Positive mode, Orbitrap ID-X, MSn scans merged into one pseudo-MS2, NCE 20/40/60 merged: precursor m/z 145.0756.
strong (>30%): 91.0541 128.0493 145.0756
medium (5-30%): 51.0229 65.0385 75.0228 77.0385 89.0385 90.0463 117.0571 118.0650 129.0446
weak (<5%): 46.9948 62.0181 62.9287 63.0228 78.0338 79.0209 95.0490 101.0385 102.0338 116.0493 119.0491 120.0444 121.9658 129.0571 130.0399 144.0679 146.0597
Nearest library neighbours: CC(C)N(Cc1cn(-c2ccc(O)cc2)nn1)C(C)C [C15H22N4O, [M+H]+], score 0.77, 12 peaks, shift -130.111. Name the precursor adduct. [M+H-2H2O]+. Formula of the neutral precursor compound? C9H12N2O2. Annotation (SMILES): CCn1cc(C(=O)O)c(C2CC2)n1.
